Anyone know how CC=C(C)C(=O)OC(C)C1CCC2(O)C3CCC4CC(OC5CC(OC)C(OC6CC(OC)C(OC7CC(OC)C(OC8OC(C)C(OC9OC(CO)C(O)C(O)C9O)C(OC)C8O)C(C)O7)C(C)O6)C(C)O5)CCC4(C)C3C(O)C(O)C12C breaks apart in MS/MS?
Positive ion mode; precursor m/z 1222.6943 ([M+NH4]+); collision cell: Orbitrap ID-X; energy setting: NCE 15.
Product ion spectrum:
95.049 16 / 97.065 100 / 113.060 9 / 145.086 34 / 273.134 34 / 333.242 16 / 433.296 36
